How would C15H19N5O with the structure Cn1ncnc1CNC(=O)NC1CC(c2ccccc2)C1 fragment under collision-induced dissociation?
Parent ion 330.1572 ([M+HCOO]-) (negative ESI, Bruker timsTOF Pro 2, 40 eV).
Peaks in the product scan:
82.040 100
109.051 7
137.047 11
144.083 15
201.101 7
284.142 4
284.149 7
CCS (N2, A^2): 184.6
